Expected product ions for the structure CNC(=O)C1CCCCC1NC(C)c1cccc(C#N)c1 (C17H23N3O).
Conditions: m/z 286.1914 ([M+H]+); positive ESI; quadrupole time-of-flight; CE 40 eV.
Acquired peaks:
77.039(48)
81.070(144)
82.066(111)
83.086(131)
98.097(164)
103.055(439)
104.050(32)
109.065(35)
126.092(192)
130.065(999)
140.107(60)
